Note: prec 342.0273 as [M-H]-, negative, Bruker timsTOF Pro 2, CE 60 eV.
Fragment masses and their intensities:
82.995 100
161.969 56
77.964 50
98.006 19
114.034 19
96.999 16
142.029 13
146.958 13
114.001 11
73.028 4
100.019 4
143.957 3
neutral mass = 343.0348
fragments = 161.969 C4H4NO2S2-, 146.958 C4H3O2S2-, 142.029 C9H4NO-, 114.034 C8H4N-, 100.019 C7H2N-, 82.995 C4H3S-, 77.964 NO2S-, 73.028 C3H5O2-
formula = C14H14FNO4S2
rdbe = 8
groups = ester; methoxy; sulfonamide; benzene ring; thiophene; aryl fluoride
smiles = c1sccc1S(=O)(=O)NC(CC(=O)OC)c1ccc(F)cc1
